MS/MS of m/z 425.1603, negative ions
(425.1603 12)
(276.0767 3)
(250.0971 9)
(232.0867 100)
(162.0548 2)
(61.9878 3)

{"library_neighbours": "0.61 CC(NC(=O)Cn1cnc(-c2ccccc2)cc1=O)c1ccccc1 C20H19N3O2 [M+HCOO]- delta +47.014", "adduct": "[M-H]-", "formula": "C25H22N4O3", "smiles": "COc1cc(CNC(=O)c2cnc(-c3ccccc3)nc2-c2ccncc2)cc(OC)c1", "instrument": "Orbitrap ID-X", "collision_energy": "NCE 20%"}
